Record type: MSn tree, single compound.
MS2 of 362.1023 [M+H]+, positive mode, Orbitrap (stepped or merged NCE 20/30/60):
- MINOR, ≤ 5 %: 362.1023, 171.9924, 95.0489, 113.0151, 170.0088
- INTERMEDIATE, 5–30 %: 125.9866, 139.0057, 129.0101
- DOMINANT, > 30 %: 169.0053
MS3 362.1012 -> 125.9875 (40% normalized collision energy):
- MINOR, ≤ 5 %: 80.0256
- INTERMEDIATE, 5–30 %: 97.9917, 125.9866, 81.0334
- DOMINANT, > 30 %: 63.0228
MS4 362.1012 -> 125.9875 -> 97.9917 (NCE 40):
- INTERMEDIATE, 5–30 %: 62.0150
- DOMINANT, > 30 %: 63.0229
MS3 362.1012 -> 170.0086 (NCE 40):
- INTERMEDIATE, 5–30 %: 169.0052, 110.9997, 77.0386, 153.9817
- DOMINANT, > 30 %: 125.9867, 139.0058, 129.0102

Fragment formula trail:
C16H17ClN5O3+ -(C10H14N5O2)-> C6H3ClO+ -(CO)-> C5H3Cl+
FORMULA	C16H16ClN5O3
SMILES	COc1ccc(Cl)cc1C(=O)Nc1nnc(-c2ccnn2C(C)C)o1
